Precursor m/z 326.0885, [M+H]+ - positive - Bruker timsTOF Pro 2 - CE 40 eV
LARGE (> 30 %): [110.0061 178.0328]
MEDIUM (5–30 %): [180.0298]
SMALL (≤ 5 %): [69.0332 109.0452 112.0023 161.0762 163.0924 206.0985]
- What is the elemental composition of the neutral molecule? C15H19NO3S2
- Fragment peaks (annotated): 178.0328 C9H8NOS+; 110.0061 C5H4NS+
- Total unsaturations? 7
- Resolved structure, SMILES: Cc1oc(-c2ccsc2)nc1CS(=O)CC1CCCCO1
